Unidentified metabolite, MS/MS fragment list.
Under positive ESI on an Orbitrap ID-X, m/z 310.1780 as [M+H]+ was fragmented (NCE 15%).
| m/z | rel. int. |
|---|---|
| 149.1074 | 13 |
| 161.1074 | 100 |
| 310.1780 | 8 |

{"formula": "C16H19N7", "smiles": "Cn1cnc2c(NCc3cccnc3N3CCCC3)ncnc21"}
